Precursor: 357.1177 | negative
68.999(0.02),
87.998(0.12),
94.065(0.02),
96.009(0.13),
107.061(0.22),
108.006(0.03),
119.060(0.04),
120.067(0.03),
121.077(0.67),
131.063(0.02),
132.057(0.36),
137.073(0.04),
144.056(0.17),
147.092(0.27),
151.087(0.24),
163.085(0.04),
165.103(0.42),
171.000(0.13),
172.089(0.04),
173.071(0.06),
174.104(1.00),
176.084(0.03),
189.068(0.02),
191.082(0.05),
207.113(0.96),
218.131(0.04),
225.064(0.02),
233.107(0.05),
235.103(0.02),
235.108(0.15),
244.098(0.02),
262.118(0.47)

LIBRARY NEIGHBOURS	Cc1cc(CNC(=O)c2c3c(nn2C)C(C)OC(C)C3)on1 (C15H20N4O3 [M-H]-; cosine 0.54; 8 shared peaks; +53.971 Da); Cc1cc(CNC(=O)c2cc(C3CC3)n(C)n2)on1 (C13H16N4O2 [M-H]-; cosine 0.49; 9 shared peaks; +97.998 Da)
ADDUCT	[M-H]-
FORMULA	C15H17F3N4O3
SMILES	CC1Cc2c(nn(C)c2C(=O)NCc2cc(C(F)(F)F)no2)C(C)O1
INSTRUMENT	Bruker timsTOF Pro 2
COLLISION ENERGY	40 eV
CCS	191.2
